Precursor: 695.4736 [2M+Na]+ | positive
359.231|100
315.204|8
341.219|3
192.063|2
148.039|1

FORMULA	C19H32N2O3
FRAGMENTS	359.231 C19H32N2NaO3+, 315.204 C17H28N2NaO2+
GROUPS	amide; alcohol; piperidine
SMILES	CC(O)C(NC(=O)C1CC1)C(=O)N1CCCC2(CCCCCC2)C1
INSTRUMENT	Bruker timsTOF Pro 2
COLLISION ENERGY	60 eV
CCS	262.4
